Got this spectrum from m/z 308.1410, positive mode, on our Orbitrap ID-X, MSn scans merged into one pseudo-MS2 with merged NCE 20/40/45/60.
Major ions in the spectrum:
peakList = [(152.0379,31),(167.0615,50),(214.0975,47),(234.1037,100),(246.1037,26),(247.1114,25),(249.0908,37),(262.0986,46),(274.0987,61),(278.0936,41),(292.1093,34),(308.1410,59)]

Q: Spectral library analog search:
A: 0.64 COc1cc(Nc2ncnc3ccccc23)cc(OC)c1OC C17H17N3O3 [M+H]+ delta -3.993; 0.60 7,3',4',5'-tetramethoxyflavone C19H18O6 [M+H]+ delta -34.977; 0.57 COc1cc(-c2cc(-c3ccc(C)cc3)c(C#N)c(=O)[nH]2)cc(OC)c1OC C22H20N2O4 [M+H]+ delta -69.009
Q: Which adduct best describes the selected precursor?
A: [M+H]+
Q: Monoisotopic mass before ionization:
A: 307.1332
Q: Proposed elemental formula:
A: C15H18FN3O3
Q: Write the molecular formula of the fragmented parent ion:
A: C15H19FN3O3+
Q: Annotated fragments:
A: 278.0936 C13H13FN3O3+; 274.0987 C14H13FN3O2+; 262.0986 C13H13FN3O2+; 234.1037 C12H13FN3O+; 214.0975 C12H12N3O+
Q: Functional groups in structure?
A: methoxy, aniline nitrogen, benzene ring, pyrimidine, aryl fluoride
Q: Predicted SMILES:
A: CCc1ncnc(Nc2cc(OC)c(OC)c(OC)c2)c1F
